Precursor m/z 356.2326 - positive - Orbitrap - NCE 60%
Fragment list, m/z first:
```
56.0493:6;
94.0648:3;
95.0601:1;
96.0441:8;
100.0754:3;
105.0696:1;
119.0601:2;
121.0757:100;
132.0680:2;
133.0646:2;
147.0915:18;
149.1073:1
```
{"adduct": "[M+H]+", "formula": "C21H29N3O2", "smiles": "c1cccc(N2CCN(CC(O)COc3ccc(CCC)cc3)CC2)n1"}
